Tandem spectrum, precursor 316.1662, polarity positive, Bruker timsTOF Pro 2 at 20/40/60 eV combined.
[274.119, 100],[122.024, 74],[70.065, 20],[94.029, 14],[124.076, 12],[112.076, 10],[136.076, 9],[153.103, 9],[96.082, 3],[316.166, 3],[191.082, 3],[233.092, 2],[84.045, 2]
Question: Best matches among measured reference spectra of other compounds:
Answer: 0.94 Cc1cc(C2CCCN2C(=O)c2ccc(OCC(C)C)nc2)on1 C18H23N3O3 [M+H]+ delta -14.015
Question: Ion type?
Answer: [M+H]+
Question: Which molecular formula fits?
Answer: C17H21N3O3
Question: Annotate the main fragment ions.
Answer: 274.119 C14H16N3O3+; 153.103 C8H13N2O+; 136.076 C8H10NO+; 124.076 C7H10NO+; 122.024 C6H4NO2+; 112.076 C6H10NO+; 94.029 C5H4NO+; 70.065 C4H8N+
Question: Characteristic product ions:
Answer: 70.065 = pyrrolinium (proline/pyrrolidine immonium)
Question: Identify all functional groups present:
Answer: amide; pyridine; pyrrolidine
Question: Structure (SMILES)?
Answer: Cc1cc(C2CCCN2C(=O)c2ccc(OC(C)C)nc2)on1
